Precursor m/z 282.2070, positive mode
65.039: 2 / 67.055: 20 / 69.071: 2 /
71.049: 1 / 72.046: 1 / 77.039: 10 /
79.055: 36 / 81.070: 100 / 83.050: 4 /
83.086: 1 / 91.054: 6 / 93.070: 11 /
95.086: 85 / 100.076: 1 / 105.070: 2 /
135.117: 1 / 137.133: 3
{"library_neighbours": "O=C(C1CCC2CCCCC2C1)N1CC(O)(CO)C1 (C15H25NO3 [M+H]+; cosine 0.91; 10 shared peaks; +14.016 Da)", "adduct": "[M+H]+", "formula": "C16H27NO3", "smiles": "O=C(NC1(CO)CCOC1)C1CCCC2CCCCC21", "instrument": "Bruker timsTOF Pro 2", "collision_energy": "60 eV", "ccs": "168.7"}
